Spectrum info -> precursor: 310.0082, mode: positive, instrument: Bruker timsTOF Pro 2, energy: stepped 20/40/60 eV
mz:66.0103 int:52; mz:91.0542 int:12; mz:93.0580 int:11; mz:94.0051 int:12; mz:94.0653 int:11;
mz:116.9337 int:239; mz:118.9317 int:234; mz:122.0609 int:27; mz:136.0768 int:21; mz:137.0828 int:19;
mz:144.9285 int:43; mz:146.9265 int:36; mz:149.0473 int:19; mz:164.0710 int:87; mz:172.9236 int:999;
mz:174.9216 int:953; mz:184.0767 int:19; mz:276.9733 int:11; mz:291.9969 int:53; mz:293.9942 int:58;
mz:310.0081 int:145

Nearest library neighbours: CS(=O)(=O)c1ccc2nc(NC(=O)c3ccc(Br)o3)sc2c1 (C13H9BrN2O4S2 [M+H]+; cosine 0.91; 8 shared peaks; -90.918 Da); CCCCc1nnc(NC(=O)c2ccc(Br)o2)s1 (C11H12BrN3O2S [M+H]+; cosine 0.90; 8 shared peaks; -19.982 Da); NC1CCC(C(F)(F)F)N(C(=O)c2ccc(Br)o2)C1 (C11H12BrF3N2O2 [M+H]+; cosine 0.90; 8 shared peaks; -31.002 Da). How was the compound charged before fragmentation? [M+H]+. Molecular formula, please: C13H12BrNO3. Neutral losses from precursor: H2O (water) to 291.9969. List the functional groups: amide, methoxy, benzene ring, furan, aryl bromide. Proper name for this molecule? 5-bromo-N-(2-methoxy-5-methylphenyl)furan-2-carboxamide. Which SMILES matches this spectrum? COc1ccc(C)cc1NC(=O)c1ccc(Br)o1.
